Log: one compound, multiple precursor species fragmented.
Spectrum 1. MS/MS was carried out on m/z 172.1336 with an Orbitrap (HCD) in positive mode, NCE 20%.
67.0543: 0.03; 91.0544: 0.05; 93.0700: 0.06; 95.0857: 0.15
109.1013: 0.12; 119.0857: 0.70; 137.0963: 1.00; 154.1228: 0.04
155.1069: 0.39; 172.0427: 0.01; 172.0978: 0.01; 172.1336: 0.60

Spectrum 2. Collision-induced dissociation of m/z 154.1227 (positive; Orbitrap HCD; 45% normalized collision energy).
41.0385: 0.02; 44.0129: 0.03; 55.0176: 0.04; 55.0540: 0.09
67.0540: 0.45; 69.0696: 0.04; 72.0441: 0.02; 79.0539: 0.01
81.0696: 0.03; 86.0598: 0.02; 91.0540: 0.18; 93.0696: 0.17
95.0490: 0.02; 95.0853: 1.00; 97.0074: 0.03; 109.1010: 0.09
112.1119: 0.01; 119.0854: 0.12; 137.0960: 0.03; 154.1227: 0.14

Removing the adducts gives 171.1263 from 172.1336 as [M+H]+; 171.1260 from 154.1227 as [M+H-H2O]+.
1. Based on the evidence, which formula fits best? C9H17NO2
2. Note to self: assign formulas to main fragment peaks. from the [M+H-H2O]+ precursor, 119.0854 C9H11+; 95.0853 C7H11+; 93.0696 C7H9+; 91.0540 C7H7+; 67.0540 C5H7+
3. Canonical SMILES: NC1CCCCC1CCC(=O)O
4. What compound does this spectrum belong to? 3-(2-aminocyclohexyl)propanoic acid
